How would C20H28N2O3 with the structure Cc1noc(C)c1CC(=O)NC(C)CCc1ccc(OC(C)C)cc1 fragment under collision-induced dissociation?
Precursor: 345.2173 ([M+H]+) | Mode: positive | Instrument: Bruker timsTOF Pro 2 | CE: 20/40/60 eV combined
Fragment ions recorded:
107.0495	100	C7H7O+
110.0605	17	C6H8NO+
149.0969	13	C10H13O+
155.0823	18	C7H11N2O2+
303.1710	68	C17H23N2O3+
345.2179	20	C20H29N2O3+
CCS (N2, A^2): 175.7
